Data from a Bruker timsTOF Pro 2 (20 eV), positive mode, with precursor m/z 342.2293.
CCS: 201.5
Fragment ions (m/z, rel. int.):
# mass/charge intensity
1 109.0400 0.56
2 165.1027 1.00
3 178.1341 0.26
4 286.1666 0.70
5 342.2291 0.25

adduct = [M+H]+
neutral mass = 341.2216
precursor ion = C19H28N5O+
fragments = 286.1666 C15H20N5O+, 165.1027 C9H13N2O+, 109.0400 C5H5N2O+
neutral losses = C4H8 (butene) to 286.1666
formula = C19H27N5O
rdbe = 9
groups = amide; tertiary amine; pyridine; piperazine; pyrazole
smiles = Cc1c(C(=O)N2CCN(Cc3ccncc3)CC2)cnn1C(C)(C)C
